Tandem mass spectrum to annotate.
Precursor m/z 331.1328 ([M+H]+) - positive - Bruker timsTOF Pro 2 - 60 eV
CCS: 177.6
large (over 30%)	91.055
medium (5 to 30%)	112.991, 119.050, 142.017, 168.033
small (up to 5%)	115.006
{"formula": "C17H19ClN4O", "smiles": "Cc1ccccc1C(=O)NC1CCN(c2ncc(Cl)cn2)CC1"}
